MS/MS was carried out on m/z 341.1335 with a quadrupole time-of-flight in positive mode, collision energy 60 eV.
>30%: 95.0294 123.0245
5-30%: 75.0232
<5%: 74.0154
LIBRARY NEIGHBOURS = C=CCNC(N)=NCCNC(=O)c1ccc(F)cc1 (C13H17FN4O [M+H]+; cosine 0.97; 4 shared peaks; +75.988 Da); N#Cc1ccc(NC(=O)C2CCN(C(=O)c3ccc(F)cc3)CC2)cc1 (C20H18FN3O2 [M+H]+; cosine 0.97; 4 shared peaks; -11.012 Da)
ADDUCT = [M+H]+
CANDIDATE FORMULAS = C16H21FN2O3S (+1.6 ppm), C13H26Cl2N4S (+2.1 ppm), C18H19F3O3 (-7.1 ppm), C8H20ClF3N6O3 (+7.3 ppm), C13H22ClF5O2 (+9.9 ppm); 71 CHNOPSFCl formulas within 10 ppm
FORMULA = C16H21FN2O3S
FRAGMENTS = 123.0245 C7H4FO+, 95.0294 C6H4F+, 75.0232 C6H3+, 74.0154 C6H2+
RDBE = 7
SMILES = O=C(c1ccc(F)cc1)N1CCC(N2CCS(=O)(=O)CC2)CC1
